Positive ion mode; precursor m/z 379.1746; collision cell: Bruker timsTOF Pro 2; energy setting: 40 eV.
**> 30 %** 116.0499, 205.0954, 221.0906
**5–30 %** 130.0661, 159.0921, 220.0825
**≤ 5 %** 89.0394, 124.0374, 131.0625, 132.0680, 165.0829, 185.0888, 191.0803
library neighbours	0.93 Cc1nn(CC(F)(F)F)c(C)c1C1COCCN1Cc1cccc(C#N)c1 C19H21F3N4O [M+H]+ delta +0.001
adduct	[M+H]+
candidate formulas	C14H27FN6OS2 (+0.4 ppm), C19H21F3N4O (+1.5 ppm), C12H28ClFN4O6 (-2.2 ppm); 87 CHNOPSFCl formulas within 10 ppm
formula	C19H21F3N4O
fragments	221.0906 C9H12F3N2O+; 205.0954 C9H12F3N2+; 116.0499 C8H6N+
smiles	Cc1nn(CC(F)(F)F)c(C)c1C1COCCN1Cc1ccc(C#N)cc1
name	4-({3-[3,5-dimethyl-1-(2,2,2-trifluoroethyl)-1H-pyrazol-4-yl]morpholin-4-yl}methyl)benzonitrile
